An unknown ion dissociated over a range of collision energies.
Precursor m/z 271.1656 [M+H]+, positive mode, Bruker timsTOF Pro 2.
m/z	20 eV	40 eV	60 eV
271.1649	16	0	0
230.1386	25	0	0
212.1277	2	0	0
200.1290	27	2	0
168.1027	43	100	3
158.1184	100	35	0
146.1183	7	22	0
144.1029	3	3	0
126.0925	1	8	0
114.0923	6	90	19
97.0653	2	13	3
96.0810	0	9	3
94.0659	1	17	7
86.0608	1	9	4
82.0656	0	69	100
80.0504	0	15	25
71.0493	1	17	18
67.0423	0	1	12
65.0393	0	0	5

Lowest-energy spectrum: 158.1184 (C8H16NO2+) on top. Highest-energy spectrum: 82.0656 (C5H8N+) on top.
Question: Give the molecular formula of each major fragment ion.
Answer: 200.1290 C10H18NO3+, 168.1027 C9H14NO2+, 158.1184 C8H16NO2+, 146.1183 C7H16NO2+, 114.0923 C6H12NO+, 97.0653 C6H9O+, 94.0659 C6H8N+, 82.0656 C5H8N+
Question: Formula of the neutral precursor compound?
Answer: C13H22N2O4
Question: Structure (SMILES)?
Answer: COCC1CC(OC)CN1C(=O)C1CN(C(C)=O)C1
